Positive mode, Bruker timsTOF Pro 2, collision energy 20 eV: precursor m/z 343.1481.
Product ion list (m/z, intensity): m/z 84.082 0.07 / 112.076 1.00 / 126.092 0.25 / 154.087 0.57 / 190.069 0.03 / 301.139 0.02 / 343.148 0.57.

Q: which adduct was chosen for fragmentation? [M+H]+. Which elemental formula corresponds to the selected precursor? C19H23N2O2S+. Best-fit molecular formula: C19H22N2O2S. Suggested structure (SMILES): s1ccc(C)c1-c1cccc(NC(=O)C2CCN(C(C)=O)CC2)c1.
